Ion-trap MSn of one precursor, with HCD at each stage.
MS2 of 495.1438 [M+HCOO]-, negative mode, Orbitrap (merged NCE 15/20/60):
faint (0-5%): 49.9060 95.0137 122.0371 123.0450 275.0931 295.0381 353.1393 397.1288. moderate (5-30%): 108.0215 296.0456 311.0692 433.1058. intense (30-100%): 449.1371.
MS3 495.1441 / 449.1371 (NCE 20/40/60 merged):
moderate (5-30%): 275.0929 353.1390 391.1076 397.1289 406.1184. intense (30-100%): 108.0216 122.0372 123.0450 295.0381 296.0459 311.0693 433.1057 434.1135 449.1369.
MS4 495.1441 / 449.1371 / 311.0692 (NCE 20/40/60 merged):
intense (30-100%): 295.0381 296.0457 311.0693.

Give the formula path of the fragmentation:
C25H24ClN4O5-, minus CH2O2 gives C24H22ClN4O3-, minus C8H10O2 gives C16H12ClN4O-
Q: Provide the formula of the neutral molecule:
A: C24H23ClN4O3
Q: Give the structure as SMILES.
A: COc1cc(OC)cc(C(=O)Nc2ccc(Cl)c(-c3nc4ccc(N(C)C)cc4[nH]3)c2)c1
Q: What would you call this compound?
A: HhAntag
